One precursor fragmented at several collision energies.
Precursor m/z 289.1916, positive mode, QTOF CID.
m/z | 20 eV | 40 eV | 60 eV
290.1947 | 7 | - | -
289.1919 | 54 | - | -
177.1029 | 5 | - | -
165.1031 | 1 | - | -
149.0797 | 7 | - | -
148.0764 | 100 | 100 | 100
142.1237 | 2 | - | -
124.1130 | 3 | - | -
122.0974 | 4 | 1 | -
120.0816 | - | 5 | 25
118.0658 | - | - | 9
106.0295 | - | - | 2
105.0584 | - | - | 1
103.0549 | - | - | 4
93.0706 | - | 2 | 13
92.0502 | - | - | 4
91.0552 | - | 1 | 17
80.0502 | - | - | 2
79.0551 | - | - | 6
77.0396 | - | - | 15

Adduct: [M+H]+
Fragments: 148.0764 C9H10NO+; 120.0816 C8H10N+; 93.0706 C7H9+; 91.0552 C7H7+; 77.0396 C6H5+
Formula: C17H24N2O2
Smiles: O=C(NCC12CCCC1OCC2)c1cc2c([nH]1)CCCC2
Name: rac-N-{[(3aR,6aR)-hexahydro-2H-cyclopenta[b]furan-3a-yl]methyl}-4,5,6,7-tetrahydro-1H-indole-2-carboxamide
